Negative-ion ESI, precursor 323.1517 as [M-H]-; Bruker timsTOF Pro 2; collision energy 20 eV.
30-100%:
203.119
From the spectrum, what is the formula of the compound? C18H20N4O2. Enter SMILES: O=C(Nc1ccccc1)C1CCCN(C(=O)Nc2ccncc2)C1. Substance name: N3-phenyl-N1-(pyridin-4-yl)piperidine-1,3-dicarboxamide.
